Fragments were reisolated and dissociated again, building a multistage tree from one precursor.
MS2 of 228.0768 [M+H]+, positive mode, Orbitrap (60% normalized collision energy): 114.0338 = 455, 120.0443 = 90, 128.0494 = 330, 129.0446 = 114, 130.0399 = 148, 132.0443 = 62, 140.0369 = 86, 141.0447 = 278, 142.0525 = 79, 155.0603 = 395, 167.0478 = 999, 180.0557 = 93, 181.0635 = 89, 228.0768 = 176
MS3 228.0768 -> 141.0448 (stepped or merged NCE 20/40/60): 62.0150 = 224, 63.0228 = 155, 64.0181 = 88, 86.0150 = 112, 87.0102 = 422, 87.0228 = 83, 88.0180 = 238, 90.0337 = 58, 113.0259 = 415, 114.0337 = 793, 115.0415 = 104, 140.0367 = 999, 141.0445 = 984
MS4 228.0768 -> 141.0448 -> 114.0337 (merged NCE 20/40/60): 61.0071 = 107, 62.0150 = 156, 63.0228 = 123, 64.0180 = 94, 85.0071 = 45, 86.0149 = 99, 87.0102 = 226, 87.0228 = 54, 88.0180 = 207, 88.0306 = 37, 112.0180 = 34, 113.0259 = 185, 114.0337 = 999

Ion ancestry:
C12H10N3O2+ -(C3H5NO2)-> C9H5N2+ -(CHN)-> C8H4N+
Composition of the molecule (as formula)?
C12H9N3O2
Structure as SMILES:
n1(-c2cccc(C#N)c2)nc(C(=O)O)cc1C
